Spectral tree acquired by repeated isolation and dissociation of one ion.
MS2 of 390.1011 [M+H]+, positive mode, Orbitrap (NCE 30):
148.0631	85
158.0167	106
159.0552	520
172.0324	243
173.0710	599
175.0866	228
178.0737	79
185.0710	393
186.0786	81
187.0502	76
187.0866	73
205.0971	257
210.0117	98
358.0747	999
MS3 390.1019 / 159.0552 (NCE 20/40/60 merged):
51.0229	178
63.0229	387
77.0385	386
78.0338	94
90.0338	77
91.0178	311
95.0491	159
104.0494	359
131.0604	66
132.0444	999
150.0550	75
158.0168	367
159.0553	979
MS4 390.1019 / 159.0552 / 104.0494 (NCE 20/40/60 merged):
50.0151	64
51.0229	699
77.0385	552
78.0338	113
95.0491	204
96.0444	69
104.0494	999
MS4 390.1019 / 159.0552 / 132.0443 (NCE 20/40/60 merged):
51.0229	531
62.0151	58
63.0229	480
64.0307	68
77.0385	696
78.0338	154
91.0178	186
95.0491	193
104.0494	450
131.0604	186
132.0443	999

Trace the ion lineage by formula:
C19H18ClFN3O3+, minus C10H11ClFNO2 gives C9H7N2O+, minus C2HNO gives C7H6N+
C19H18ClFN3O3+, minus C10H11ClFNO2 gives C9H7N2O+, minus CHN gives C8H6NO+
{"formula": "C19H17ClFN3O3", "smiles": "COCc1nc2cc(NC3CCN(c4ccc(F)c(Cl)c4)C3=O)ccc2o1", "name": "1-(3-chloro-4-fluorophenyl)-3-{[2-(methoxymethyl)-1,3-benzoxazol-5-yl]amino}pyrrolidin-2-one"}
